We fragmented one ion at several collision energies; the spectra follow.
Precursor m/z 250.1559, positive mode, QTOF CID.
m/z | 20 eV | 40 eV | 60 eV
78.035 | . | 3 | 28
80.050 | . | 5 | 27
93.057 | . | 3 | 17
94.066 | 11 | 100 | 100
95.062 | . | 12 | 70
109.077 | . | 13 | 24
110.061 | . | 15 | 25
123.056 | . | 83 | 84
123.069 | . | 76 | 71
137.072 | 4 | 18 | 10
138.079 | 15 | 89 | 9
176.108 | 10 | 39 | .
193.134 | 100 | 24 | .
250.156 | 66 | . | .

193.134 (C11H17N2O+) dominates at low energy and 94.066 (C6H8N+) at high energy.
Which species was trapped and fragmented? [M+H]+
Fragment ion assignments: 193.134 C11H17N2O+; 176.108 C11H14NO+; 138.079 C7H10N2O+; 137.072 C7H9N2O+; 123.069 C7H9NO+; 123.056 C6H7N2O+; 110.061 C6H8NO+; 109.077 C6H9N2+
Empirical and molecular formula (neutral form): C13H19N3O2
Annotation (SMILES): C1(C)(C)CNC(=O)C1NCc1ccn(C)c(=O)c1
